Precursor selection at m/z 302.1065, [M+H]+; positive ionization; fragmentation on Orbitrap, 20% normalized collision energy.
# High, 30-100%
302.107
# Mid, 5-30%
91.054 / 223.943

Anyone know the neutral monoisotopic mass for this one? 301.0997. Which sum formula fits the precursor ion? C14H16N5OS+. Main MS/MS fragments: 91.054 C7H7+. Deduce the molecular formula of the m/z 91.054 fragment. C7H7+. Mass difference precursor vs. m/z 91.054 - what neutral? C7H9N5OS. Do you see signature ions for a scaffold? 91.054 = benzyl/tropylium. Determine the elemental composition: C14H15N5OS. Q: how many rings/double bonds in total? 10. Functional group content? alcohol; thioether; benzene ring; imidazole; pyrimidine. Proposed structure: Nc1ncn(Cc2ccccc2)c2nc(SCCO)nc1-2.
